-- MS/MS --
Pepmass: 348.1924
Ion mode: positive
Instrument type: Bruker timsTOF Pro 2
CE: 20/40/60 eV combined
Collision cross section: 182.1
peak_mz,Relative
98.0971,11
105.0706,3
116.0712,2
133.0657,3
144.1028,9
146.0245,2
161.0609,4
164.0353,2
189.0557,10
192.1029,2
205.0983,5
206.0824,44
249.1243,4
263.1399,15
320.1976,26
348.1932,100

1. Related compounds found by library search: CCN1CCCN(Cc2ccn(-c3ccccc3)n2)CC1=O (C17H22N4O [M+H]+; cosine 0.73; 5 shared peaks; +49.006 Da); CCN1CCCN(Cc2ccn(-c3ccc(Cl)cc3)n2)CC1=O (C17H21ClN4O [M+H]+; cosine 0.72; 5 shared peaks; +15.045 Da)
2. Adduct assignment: [M+H]+
3. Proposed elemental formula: C18H25N3O4
4. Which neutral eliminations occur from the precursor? CO (carbon monoxide) to 320.1976
5. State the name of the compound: (3S)-4-{7,7-dimethyl-4-oxo-4H,5H,6H,7H,8H-furo[3,2-c]azepine-3-carbonyl}-3-ethyl-1,4-diazepan-2-one
6. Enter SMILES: CCC1C(=O)NCCCN1C(=O)c1coc2c1C(=O)NCC(C)(C)C2
